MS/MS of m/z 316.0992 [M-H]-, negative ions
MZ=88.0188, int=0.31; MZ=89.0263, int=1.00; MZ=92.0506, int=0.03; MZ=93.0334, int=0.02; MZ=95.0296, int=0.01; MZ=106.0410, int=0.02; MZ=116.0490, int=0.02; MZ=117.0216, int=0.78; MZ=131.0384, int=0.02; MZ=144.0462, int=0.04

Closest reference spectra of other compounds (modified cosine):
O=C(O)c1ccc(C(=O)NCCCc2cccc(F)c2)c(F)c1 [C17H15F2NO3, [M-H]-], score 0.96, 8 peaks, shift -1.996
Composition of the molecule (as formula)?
C17H16FNO4
Exercise: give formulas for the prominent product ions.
117.0216 C7H3NO-
Structure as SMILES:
COc1ccccc1CCNC(=O)c1ccc(C(=O)O)cc1F
Instrument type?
Bruker timsTOF Pro 2
Which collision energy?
60 eV
CCS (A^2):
191.7
